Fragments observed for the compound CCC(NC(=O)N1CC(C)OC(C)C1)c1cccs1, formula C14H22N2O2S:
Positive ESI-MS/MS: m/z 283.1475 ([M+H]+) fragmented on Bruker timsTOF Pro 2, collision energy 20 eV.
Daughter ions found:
84.0449:34 97.0110:95 98.0966:32 116.1074:186 125.0423:999 142.0867:892 159.1133:174 199.1446:290
CCS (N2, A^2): 166.7
